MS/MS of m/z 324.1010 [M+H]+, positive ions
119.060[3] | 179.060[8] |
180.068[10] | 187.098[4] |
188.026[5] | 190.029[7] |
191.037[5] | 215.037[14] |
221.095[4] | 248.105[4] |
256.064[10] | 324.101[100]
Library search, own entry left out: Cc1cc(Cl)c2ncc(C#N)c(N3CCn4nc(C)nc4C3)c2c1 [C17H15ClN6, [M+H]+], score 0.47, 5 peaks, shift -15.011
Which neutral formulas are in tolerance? C12H19F2N3OS2 (-0.1 ppm), C17H14ClN5 (-0.2 ppm), C12H11F2N7O2 (-1.6 ppm), C14H20ClF2NOS (+4.7 ppm); 34 CHNOPSFCl formulas within 5 ppm
Chemical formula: C17H14ClN5
Assign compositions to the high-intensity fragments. 256.064 C14H11ClN3+; 221.095 C14H11N3+
Interpret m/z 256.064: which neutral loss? C3H4N2
Which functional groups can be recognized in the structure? benzene ring, imidazole, pyrazole, pyrimidine, aryl chloride
What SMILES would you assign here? Cc1cc(-n2ccnc2)n2nc(C)c(-c3ccc(Cl)cc3)c2n1
Instrument: Orbitrap ID-X
Energy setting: merged NCE 20/30/60
